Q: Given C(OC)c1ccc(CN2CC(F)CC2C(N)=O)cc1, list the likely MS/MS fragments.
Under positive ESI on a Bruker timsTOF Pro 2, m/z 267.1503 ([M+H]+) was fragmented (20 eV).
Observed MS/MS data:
105.0703 (6, C8H9+), 135.0809 (100, C9H11O+), 190.1028 (4, C12H13FN+), 222.1291 (5, C13H17FNO+), 235.1244 (5, C13H16FN2O+), 267.1510 (9, C14H20FN2O2+)
